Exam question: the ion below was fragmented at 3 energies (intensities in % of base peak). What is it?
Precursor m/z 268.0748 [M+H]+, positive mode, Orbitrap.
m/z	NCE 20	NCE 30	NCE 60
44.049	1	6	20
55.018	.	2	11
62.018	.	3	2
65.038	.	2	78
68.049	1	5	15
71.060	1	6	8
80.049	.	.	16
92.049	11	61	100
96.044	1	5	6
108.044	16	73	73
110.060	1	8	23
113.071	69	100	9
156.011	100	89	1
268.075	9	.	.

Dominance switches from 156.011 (C6H6NO2S+) to 92.049 (C6H6N+) across the collision energy range.
fragments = 156.011 C6H6NO2S+; 113.071 C5H9N2O+; 92.049 C6H6N+; 80.049 C5H6N+; 68.049 C4H6N+
formula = C11H13N3O3S
class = Benzene and substituted derivatives / Benzenesulfonamides
smiles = Cc1noc(NS(=O)(=O)c2ccc(N)cc2)c1C
name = sulfisoxazole
